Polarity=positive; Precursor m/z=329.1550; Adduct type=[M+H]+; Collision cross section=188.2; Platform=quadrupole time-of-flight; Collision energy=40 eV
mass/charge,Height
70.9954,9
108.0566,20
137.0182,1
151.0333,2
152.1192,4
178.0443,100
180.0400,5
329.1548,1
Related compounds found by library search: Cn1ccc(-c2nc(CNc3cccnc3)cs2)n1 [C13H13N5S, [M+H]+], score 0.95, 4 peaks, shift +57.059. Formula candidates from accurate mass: C16H20N6S (+2.2 ppm), C10H22F2N6O2S (-4.8 ppm), C13H16N10O (-9.5 ppm); 49 CHNOPSFCl formulas within 10 ppm. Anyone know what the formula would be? C16H20N6S. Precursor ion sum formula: C16H21N6S+. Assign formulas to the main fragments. 178.0443 C8H8N3S+; 152.1192 C8H14N3+; 108.0566 C5H6N3+. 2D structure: Cn1ccc(-c2nc(CNc3ccnc(C(C)(C)C)n3)cs2)n1. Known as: 2-tert-butyl-N-{[2-(1-methyl-1H-pyrazol-3-yl)-1,3-thiazol-4-yl]methyl}pyrimidin-4-amine.
